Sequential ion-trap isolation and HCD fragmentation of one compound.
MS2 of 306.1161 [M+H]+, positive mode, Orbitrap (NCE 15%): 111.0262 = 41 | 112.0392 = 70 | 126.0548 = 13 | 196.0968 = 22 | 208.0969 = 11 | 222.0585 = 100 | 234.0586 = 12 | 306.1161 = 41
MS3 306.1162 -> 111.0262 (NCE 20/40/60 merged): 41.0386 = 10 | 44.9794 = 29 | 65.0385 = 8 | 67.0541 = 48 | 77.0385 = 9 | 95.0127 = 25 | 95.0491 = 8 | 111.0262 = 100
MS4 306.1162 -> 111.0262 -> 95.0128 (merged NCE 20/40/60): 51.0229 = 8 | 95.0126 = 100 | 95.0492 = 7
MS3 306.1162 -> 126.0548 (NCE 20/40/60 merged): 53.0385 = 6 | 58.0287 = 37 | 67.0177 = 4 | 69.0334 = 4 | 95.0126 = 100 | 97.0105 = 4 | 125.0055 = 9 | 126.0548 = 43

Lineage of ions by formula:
C16H20NO3S+ -(C10H13NO3)-> C6H7S+
C16H20NO3S+ -(C10H12OS)-> C6H8NO2+
Question: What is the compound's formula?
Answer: C16H19NO3S
Question: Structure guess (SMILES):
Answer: c1ccoc1C(=O)N(CCc1cccs1)C1CCOCC1
